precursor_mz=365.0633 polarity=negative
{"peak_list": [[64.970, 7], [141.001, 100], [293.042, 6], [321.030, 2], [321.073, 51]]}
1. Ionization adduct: [M-H]-
2. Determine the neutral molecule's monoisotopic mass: 366.0708
3. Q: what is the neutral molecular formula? C16H18N2O4S2
4. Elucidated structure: O=C(O)C(c1ccsc1)N1CCN(S(=O)(=O)c2ccccc2)CC1
5. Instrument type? Orbitrap ID-X
6. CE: 20% (normalized)
